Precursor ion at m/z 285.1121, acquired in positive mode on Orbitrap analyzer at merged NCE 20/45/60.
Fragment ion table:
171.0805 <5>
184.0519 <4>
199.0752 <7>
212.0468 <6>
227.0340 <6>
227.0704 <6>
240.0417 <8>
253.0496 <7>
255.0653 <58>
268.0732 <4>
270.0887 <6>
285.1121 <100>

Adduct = [M+H]+
Formula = C17H16O4
Class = Furanocoumarins
Smiles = C=CC(C)(C)c1c2occc2c(OC)c2ccc(=O)oc12
Name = Furopinnarin
